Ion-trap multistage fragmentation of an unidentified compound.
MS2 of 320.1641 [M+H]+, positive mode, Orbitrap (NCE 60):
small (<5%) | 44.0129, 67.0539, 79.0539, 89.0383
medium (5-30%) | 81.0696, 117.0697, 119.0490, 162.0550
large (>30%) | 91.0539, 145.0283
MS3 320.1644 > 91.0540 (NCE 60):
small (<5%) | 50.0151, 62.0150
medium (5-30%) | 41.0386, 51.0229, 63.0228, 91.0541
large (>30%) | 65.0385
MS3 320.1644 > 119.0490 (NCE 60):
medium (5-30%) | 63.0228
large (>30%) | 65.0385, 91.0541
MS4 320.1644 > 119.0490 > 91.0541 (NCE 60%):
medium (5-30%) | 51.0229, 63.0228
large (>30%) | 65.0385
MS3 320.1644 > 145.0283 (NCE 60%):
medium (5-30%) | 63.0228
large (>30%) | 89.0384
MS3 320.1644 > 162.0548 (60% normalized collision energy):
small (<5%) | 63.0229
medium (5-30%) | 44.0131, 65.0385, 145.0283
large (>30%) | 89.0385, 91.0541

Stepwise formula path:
C21H22NO2+ -(C14H15NO2)-> C7H7+
C21H22NO2+ -(C13H15NO)-> C8H7O+ -(CO)-> C7H7+
C21H22NO2+ -(C12H17N)-> C9H5O2+
C21H22NO2+ -(C12H14)-> C9H8NO2+
Which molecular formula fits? C21H21NO2. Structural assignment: O=C(NCC1(c2ccccc2)CCCC1)c1cc2ccccc2o1.
